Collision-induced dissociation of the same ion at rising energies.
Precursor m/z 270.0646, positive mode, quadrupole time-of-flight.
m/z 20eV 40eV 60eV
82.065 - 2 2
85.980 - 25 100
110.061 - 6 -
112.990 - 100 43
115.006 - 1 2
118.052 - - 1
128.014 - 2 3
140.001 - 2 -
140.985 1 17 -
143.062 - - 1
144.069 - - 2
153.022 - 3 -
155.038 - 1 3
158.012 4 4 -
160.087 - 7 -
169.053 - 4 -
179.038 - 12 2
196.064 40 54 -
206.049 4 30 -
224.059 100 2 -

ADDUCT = [M+H]+
FORMULA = C11H12ClN3O3
SMILES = O=C(NC1(C(=O)O)CCCC1)c1ncncc1Cl
NAME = 1-(5-chloropyrimidine-4-amido)cyclopentane-1-carboxylic acid
